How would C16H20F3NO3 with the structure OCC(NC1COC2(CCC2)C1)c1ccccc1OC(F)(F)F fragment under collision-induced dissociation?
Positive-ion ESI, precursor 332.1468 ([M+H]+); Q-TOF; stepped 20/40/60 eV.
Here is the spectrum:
(91.0547 100) C7H7+
(119.0496 28) C8H7O+
(128.1073 7) C7H14NO+
(185.0412 12) C9H7F2O2+
(264.0848 98) C11H13F3NO3+
(332.1474 36) C16H21F3NO3+
